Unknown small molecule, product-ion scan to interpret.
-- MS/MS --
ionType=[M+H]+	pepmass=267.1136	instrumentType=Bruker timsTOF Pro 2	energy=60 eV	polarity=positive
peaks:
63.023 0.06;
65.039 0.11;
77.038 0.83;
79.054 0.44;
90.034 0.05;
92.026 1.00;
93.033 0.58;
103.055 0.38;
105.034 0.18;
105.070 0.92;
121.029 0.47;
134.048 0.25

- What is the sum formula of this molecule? C16H14N2O2
- 2D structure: Cc1ccccc1COc1cccc(-c2nnco2)c1
